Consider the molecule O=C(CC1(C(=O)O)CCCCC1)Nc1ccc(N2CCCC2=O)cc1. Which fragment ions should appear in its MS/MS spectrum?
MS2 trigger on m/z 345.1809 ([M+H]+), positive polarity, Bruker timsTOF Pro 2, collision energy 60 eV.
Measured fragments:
81.070;85 C6H9+,95.086;52 C7H11+,107.061;218 C6H7N2+,132.081;161 C9H10N+,147.093;50 C9H11N2+,
175.087;999 C10H11N2O+,177.103;204 C10H13N2O+,203.083;112 C11H11N2O2+
CCS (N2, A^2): 188.2
